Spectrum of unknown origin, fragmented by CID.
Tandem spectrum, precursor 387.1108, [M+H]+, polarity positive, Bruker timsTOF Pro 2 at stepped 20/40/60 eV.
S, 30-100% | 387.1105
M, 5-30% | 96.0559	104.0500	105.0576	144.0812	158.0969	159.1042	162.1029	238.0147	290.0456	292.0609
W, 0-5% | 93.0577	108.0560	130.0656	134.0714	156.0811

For [M+H]+ the neutral molecule weighs 387.1108 - 1.0073 = 386.1035.
Elemental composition C16H17F3N4O2S (+2.8 ppm, RDBE 9), picked from 171 formulas within 10 ppm.
Reading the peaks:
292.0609 C12H13F3NO2S+, loss of C4H5N3
290.0456 C12H11F3NO2S+, loss of C4H7N3
238.0147 C8H7F3NO2S+, loss of C8H11N3
162.1029 C9H12N3+, loss of C7H6F3NO2S
158.0969 C11H12N+, loss of C5H6F3N3O2S
144.0812 C10H10N+, loss of C6H8F3N3O2S
130.0656 C9H8N+, loss of C7H10F3N3O2S
104.0500 C7H6N+, loss of C9H12F3N3O2S
96.0559 C4H6N3+, loss of C12H12F3NO2S
Candidate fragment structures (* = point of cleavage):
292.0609 *C1CCN(c2ccccc2S(=O)(=O)C(F)(F)F)CC1
290.0456 *C1CCN(c2ccccc2S(=O)(=O)C(F)(F)F)CC1
162.1029 *CCC(CC*)Nc1cccnn1
158.0969 *c1ccccc1N1CCC(*)CC1
This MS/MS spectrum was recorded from O=S(=O)(c1ccccc1N1CCC(Nc2cccnn2)CC1)C(F)(F)F, which has the formula C16H17F3N4O2S.
